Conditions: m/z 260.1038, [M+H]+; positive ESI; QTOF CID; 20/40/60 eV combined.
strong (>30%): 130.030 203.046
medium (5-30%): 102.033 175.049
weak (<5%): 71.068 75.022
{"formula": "C13H13N3O3", "fragments": "203.046 C10H7N2O3+, 175.049 C9H7N2O2+", "smiles": "O=C(Cn1[nH]c(=O)c2ccccc2c1=O)NC1CC1", "name": "N-cyclopropyl-2-(1,4-dioxo-1,2,3,4-tetrahydrophthalazin-2-yl)acetamide"}
